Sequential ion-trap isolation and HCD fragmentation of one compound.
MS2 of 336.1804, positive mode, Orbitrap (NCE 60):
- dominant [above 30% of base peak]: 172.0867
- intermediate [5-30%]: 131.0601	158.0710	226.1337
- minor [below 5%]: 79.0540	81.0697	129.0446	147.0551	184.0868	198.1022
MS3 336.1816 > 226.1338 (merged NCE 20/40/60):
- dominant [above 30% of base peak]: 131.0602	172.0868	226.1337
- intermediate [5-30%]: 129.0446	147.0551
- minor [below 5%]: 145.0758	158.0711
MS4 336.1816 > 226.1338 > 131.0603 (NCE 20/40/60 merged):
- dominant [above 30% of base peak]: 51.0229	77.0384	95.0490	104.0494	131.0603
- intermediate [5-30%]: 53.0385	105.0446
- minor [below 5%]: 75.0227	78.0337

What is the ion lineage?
C19H22N5O+ -(C5H6N2O)-> C14H16N3+ -(C6H9N)-> C8H7N2+
1. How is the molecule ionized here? [M+H]+
2. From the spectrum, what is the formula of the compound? C19H21N5O
3. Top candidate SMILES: Cc1cnc(OCC2CCCN(c3cnc4ccccc4n3)C2)nc1
